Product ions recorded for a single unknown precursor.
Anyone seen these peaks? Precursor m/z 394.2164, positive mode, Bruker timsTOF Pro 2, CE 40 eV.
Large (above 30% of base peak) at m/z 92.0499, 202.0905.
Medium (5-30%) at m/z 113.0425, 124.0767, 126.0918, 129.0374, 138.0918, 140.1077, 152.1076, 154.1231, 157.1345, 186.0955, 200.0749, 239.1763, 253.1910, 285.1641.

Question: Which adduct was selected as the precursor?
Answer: [M+H]+
Question: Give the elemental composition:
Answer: C20H31N3O3S
Question: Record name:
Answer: N-(2-methylpropyl)-2-[9-oxo-9-(phenylimino)-1-oxa-9lambda6-thia-4-azaspiro[5.5]undecan-4-yl]acetamide
Question: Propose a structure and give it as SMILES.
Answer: CC(C)CNC(=O)CN1CCOC2(CCS(=O)(=Nc3ccccc3)CC2)C1
